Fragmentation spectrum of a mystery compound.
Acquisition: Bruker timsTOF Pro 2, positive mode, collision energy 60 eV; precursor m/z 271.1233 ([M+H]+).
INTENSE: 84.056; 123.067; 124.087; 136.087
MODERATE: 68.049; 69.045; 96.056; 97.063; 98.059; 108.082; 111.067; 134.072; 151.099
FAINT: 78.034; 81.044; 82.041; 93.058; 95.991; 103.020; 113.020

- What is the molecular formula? C11H18N4O2S
- Identify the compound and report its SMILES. Cc1nc2n(n1)CCCC2NS(=O)(=O)C1(C)CC1
- State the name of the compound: 1-methyl-N-{2-methyl-5H,6H,7H,8H-[1,2,4]triazolo[1,5-a]pyridin-8-yl}cyclopropane-1-sulfonamide
